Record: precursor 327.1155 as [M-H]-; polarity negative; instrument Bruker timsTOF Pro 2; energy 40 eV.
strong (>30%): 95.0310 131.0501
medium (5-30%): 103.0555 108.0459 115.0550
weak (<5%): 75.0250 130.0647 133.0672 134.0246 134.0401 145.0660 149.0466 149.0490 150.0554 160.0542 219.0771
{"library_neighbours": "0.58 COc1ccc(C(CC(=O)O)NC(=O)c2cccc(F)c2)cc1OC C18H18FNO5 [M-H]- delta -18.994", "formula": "C18H17FN2O3", "smiles": "NC(=O)C(NC(=O)C1OCCc2ccccc21)c1ccc(F)cc1", "name": "2-[(3,4-dihydro-1H-2-benzopyran-1-yl)formamido]-2-(4-fluorophenyl)acetamide"}
